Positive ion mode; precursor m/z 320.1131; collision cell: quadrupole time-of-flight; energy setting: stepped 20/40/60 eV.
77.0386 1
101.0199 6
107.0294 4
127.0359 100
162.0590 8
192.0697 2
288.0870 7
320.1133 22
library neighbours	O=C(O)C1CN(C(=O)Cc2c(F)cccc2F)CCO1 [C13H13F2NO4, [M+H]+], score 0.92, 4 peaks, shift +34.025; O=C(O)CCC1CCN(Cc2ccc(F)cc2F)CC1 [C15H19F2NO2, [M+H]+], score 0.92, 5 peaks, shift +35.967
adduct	[M+H]+
candidate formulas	C14H19F2NO3S (+1.4 ppm), C10H19F2NO8 (-6.4 ppm), C13H22Cl2F3N (-7.3 ppm), C10H21ClF2N3O2P (+9.5 ppm), C9H17F4N5OS (-9.9 ppm); 55 CHNOPSFCl formulas within 10 ppm
formula	C14H19F2NO3S
groups	sulfone; methoxy; tertiary amine; benzene ring; aryl fluoride
smiles	COCCN(Cc1cccc(F)c1F)C1CCS(=O)(=O)C1
